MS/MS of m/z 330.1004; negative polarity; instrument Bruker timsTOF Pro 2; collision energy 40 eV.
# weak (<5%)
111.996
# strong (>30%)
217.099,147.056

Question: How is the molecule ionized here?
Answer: [M-H]-
Question: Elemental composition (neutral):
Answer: C17H18ClN3O2
Question: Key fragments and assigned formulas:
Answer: 217.099 C12H13N2O2-, 147.056 C8H7N2O-
Question: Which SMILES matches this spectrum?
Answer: Cc1ccc(NC(=O)C(C)C)cc1NC(=O)c1ccncc1Cl
